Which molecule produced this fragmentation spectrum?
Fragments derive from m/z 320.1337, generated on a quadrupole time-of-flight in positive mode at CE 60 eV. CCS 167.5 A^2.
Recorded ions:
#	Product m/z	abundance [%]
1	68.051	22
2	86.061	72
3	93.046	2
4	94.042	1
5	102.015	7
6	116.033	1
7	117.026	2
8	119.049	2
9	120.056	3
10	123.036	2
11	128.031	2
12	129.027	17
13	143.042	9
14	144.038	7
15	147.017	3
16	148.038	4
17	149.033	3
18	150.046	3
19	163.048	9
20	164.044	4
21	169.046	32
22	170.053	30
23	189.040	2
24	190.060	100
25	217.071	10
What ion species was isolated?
[M+H]+
What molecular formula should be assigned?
C12H16F3N5O2
Groups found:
amide; alcohol; secondary amine; aniline nitrogen; pyrrolidine; pyrimidine; trifluoromethyl
Compound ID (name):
4-hydroxy-N-(2-{[4-(trifluoromethyl)pyrimidin-2-yl]amino}ethyl)pyrrolidine-2-carboxamide
Compound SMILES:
c1cc(C(F)(F)F)nc(NCCNC(=O)C2CC(O)CN2)n1
